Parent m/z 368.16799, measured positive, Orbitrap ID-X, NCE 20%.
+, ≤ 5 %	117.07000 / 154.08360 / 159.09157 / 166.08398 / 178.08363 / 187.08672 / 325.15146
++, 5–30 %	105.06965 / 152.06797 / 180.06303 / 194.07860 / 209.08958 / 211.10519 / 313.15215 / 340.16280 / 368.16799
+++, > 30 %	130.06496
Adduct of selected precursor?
[M+H]+
Monoisotopic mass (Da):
367.1620
Which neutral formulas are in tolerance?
C20H19F2N5 (-0.4 ppm), C17H28F3NS2 (-2.2 ppm), C13H25F4NO6 (-3.0 ppm), C17H20F3N5O (-3.5 ppm), C15H28ClFN3O2P (+4.2 ppm); 31 CHNOPSFCl formulas within 5 ppm
Suggest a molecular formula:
C17H20F3N5O
Structural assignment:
n1(CC(=O)N2CCCC(C(F)(F)F)C2)nnc(Cc2ccc(C)cc2)n1
